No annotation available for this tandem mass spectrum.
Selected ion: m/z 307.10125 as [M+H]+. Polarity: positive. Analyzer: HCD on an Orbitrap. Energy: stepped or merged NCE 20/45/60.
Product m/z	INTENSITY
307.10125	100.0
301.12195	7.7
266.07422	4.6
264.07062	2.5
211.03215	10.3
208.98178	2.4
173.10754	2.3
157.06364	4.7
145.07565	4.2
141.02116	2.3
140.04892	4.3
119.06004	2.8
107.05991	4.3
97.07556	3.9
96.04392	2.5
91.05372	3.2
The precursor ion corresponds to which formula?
C17H15N4S+
Major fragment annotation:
211.03215 C12H7N2S+, 97.07556 C5H9N2+
What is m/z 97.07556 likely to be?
C5H9N2+
How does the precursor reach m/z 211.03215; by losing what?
C5H8N2
Which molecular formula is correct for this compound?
C17H14N4S
Detected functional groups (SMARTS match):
benzene ring, thiophene, pyrazole, pyrimidine
Predicted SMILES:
Cc1cc(C)n(-c2ncnc3sc(-c4ccccc4)cc23)n1
